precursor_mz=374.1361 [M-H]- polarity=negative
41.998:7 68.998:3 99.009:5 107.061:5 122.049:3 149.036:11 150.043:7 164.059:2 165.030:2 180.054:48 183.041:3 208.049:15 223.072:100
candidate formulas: C18H21N3O6 (+0.9 ppm), C11H21N9O4S (-0.9 ppm), C12H27Cl2N5O4 (-1.7 ppm), C27H18FN (+2.8 ppm), C21H20F3NO2 (-3.3 ppm); 45 CHNOPSFCl formulas within 5 ppm
formula: C18H21N3O6
fragments: 223.072 C10H11N2O4-, 208.049 C9H8N2O4-, 180.054 C8H8N2O3-, 150.043 C7H6N2O2-, 149.036 C7H5N2O2-
smiles: COC(=O)c1nc(C(C)(C)NC(=O)OCc2ccccc2)n(C)c(=O)c1O
instrument: Orbitrap ID-X, MSn scans merged into one pseudo-MS2
collision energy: stepped or merged NCE 20/30/40/60
